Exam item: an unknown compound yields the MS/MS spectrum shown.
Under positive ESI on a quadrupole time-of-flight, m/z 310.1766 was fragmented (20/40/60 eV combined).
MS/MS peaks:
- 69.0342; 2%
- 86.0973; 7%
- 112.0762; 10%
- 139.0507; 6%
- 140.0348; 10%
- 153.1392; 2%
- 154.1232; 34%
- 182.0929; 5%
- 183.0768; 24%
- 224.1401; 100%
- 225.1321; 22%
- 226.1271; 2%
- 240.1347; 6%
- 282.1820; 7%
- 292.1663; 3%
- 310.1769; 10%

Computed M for [M+H]+: 310.1766 - 1.0073 = 309.1693
A 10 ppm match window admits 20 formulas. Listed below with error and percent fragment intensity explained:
C15H23N3O4 +1.5 ppm, 86%
C10H24ClN7O2 +4.3 ppm, 72%
C9H24N7O3P +4.8 ppm, 68%
Preferred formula C15H23N3O4 -- +1.5 ppm, RDBE 6, strongest fragment support.
Sub-formulas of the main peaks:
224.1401 C11H18N3O2+, loss of C4H6O2
183.0768 C8H11N2O3+, loss of C7H13NO
154.1232 C9H16NO+, loss of C6H8N2O3
140.0348 C6H6NO3+, loss of C9H18N2O
112.0762 C6H10NO+, loss of C9H14N2O3
Parts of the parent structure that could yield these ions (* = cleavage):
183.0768 *CCN(*)C(=O)c1cc(COC)on1
154.1232 *CCN(CCC)C(=O)C(*)(C)C
140.0348 *C(=O)c1cc(COC)on1
112.0762 *CCN(CCC)C(*)=O
With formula C15H23N3O4, the structure that explains the spectrum is CCCN1CCN(C(=O)c2cc(COC)on2)C(C)(C)C1=O.
